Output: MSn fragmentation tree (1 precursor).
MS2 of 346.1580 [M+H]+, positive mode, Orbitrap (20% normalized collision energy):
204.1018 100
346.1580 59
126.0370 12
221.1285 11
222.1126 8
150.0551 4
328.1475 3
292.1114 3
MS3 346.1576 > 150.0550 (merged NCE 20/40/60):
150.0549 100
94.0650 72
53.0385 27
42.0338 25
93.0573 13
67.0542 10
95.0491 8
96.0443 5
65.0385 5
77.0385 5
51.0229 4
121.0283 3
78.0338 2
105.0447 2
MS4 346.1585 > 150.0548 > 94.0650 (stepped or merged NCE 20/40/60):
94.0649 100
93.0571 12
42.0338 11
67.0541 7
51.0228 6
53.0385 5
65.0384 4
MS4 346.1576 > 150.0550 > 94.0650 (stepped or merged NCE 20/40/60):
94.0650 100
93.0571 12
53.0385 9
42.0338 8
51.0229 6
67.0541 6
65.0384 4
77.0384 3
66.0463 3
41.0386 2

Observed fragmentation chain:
C18H24N3O2S+ -(C10H16N2S)-> C8H8NO2+ -(C2O2)-> C6H8N+
C18H24N3O2S+ -(C10H16N2S)-> C8H8NO2+ -(C2O2)-> C6H8N+
Question: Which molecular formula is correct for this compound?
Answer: C18H23N3O2S
Question: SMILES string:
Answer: Cc1nc(CCNC(=O)c2c(C)cc(C)n(CC3CC3)c2=O)cs1
